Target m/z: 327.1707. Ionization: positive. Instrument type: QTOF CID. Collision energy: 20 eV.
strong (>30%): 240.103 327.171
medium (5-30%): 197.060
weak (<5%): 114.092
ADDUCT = [M+H]+
CANDIDATE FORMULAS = C10H24FN6O3P (+0.8 ppm), C19H22N2O3 (+1.2 ppm), C16H23FN2O4 (-2.3 ppm), C7H19F5N8O (+9.9 ppm); 42 CHNOPSFCl formulas within 10 ppm
FORMULA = C19H22N2O3
SMILES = O=C(NCCN1CCOCC1)c1ccc(Oc2ccccc2)cc1
